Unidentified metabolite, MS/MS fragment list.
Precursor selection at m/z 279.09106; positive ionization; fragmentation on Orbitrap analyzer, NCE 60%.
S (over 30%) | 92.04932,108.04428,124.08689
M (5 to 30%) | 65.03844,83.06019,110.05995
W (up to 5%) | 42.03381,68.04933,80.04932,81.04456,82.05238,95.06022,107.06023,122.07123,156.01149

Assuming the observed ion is [M+H]+, M is 279.09106 - 1.0073 = 278.0838 Da.
20 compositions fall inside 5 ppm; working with C12H14N4O2S (+0.1 ppm; RDBE 8).
Interpretation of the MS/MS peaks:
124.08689 C6H10N3+, loss of C6H5NO2S
122.07123 C6H8N3+, loss of C6H7NO2S
92.04932 C6H6N+, loss of C6H9N3O2S
Portions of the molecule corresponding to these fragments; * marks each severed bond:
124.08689 *Nc1cc(C)nc(C)n1
122.07123 *Nc1cc(C)nc(C)n1
92.04932 *c1ccc(N)cc1
Thus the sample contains Sulfisomidine (C12H14N4O2S), drawn as Cc1cc(NS(=O)(=O)c2ccc(N)cc2)nc(C)n1.
Based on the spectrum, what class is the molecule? Benzene and substituted derivatives / Benzenesulfonamides
